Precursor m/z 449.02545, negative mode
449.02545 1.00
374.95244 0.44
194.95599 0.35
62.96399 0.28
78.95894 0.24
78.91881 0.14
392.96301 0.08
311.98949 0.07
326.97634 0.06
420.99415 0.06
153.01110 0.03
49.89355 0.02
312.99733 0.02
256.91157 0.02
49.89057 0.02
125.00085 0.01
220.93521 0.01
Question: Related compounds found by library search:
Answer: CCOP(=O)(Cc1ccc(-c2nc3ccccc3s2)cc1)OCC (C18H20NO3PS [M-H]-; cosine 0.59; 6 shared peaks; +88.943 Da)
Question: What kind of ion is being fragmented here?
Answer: [M-H]-
Question: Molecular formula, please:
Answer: C19H20BrN2O4P
Question: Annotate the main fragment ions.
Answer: 392.96301 C15H11BrN2O4P-, 374.95244 C15H9BrN2O3P-, 194.95599 C7H4BrN2-, 78.95894 O3P-, 78.91881 Br-
Question: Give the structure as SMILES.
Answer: CCOP(=O)(Cc1ccc(C(=O)Nc2ccc(Br)cc2C#N)cc1)OCC
Question: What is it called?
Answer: Ibrolipim
Question: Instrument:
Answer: Orbitrap ID-X
Question: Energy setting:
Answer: merged NCE 20/45/60
